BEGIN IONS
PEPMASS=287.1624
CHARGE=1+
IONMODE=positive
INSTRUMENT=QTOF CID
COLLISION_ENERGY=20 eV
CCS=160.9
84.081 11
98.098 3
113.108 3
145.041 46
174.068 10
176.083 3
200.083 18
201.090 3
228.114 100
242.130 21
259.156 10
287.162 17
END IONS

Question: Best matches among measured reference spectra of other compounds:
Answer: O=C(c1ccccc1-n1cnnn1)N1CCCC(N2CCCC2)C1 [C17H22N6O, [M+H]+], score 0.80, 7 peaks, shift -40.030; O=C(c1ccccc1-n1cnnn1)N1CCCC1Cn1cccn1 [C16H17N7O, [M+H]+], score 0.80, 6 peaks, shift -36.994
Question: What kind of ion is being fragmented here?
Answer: [M+H]+
Question: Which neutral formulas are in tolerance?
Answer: C14H18N6O (+3.2 ppm), C8H20F2N6O3 (-4.8 ppm), C13H22N2O5 (+7.9 ppm); 19 CHNOPSFCl formulas within 10 ppm
Question: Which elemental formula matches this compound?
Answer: C14H18N6O
Question: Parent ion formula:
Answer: C14H19N6O+
Question: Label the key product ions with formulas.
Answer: 84.081 C5H10N+
Question: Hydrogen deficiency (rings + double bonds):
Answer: 9
Question: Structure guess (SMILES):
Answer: CNC1CCCN(C(=O)c2ccccc2-n2cnnn2)C1
Question: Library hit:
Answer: N-methyl-1-[2-(1H-1,2,3,4-tetrazol-1-yl)benzoyl]piperidin-3-amine
